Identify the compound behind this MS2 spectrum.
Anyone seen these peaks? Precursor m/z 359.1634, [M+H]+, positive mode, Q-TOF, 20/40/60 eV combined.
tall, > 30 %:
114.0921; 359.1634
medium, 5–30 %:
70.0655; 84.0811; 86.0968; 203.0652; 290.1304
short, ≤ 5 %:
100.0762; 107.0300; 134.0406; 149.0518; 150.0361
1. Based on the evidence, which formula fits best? C17H19FN6O2
2. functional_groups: tertiary amine; benzene ring; morpholine; aryl fluoride
3. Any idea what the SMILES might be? n1oc(C2CN(C)CC(C)O2)nc1-c1ccc(Cn2cncn2)c(F)c1
